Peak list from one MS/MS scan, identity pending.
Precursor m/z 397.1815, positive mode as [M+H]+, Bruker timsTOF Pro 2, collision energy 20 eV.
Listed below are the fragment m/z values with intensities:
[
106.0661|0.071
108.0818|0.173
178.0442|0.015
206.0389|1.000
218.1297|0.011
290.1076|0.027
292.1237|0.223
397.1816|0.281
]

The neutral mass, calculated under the [M+H]+ assumption, is 397.1815 - 1.0073 = 396.1742 Da.
Formula: C20H24N6OS, +2.5 ppm, RDBE 12 (one of 105 candidates at 10 ppm).
Taking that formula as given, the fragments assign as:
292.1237 C13H18N5OS+, loss of C7H7N
206.0389 C9H8N3OS+, loss of C11H17N3
108.0818 C7H10N+, loss of C13H15N5OS
106.0661 C7H8N+, loss of C13H17N5OS
Substructures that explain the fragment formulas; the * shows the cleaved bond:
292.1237 *N1CCN(C(=O)c2sc(-c3cnn(C)c3)nc2C)CC1
206.0389 *C(=O)c1sc(-c2cnn(C)c2)nc1C
108.0818 *C(C)c1cccnc1
106.0661 *C(C)c1cccnc1
Spectrum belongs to 1-[4-methyl-2-(1-methyl-1H-pyrazol-4-yl)-1,3-thiazole-5-carbonyl]-4-[1-(pyridin-3-yl)ethyl]piperazine (C20H24N6OS); structure given as Cc1nc(-c2cnn(C)c2)sc1C(=O)N1CCN(C(C)c2cccnc2)CC1.
